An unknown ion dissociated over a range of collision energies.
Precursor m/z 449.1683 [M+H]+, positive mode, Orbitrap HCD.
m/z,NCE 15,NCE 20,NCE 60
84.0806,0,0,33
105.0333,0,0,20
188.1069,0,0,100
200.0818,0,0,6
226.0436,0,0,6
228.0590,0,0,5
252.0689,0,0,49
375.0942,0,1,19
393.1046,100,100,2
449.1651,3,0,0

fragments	393.1046 C17H21N4O3S2+; 375.0942 C17H19N4O2S2+; 252.0689 C12H14NO3S+; 105.0333 C7H5O+; 84.0806 C5H10N+
formula	C21H28N4O3S2
smiles	CC(C)(C)n1nc2c(c1NC(=O)c1ccc(S(=O)(=O)N3CCCCC3)cc1)CSC2
